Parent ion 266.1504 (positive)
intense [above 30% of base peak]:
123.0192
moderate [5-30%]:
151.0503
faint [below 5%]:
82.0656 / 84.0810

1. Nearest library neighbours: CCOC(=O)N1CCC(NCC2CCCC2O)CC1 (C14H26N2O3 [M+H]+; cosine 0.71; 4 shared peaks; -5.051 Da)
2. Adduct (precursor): [M+H]+
3. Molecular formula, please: C13H19N3O3
4. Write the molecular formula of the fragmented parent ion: C13H20N3O3+
5. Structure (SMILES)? CCOC1CCN(C(=O)c2cnn3c2OCCC3)C1
6. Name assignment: (3S)-3-ethoxy-1-{5H,6H,7H-pyrazolo[3,2-b][1,3]oxazine-3-carbonyl}pyrrolidine
7. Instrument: Bruker timsTOF Pro 2
8. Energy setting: 60 eV
9. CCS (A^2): 160.7
